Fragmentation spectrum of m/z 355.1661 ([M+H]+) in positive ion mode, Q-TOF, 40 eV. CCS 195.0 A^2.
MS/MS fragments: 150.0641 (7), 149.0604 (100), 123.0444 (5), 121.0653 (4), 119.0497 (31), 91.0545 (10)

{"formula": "C20H22N2O4", "groups": "amide, benzene ring", "smiles": "O1CCOc2ccc(CNC(=O)CCNC(=O)c3ccccc3C)cc21"}
